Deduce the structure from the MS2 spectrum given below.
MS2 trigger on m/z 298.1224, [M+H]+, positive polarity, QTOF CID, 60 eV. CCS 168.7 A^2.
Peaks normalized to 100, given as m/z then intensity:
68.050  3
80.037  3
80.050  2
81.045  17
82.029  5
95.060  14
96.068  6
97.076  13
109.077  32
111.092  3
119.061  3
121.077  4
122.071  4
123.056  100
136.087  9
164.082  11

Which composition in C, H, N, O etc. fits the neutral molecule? C13H19N3O3S. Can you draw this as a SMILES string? C=CCN(C(=O)c1cc(C)nn1C)C1CCS(=O)(=O)C1.
